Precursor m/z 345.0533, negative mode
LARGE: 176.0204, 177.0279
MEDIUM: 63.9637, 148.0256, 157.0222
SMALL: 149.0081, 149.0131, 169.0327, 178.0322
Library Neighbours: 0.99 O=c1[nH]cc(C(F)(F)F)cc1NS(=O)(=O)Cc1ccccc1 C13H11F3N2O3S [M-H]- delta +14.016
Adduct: [M-H]-
Formula: C14H13F3N2O3S
Precursor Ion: C14H12F3N2O3S-
Fragments: 177.0279 C6H4F3N2O-; 157.0222 C6H3F2N2O-; 63.9637 O2S-
Smiles: Cc1cccc(CS(=O)(=O)Nc2cc(C(F)(F)F)c[nH]c2=O)c1
Instrument: Bruker timsTOF Pro 2
Collision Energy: 40 eV
Ccs: 165.7
